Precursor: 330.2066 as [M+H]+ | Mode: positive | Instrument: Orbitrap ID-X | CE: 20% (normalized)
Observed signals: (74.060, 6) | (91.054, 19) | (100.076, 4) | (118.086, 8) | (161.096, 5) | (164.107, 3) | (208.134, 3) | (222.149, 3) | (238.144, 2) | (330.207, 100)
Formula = C20H27NO3
Smiles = Cc1ccc(OCC(O)CN(CCO)Cc2ccccc2)c(C)c1
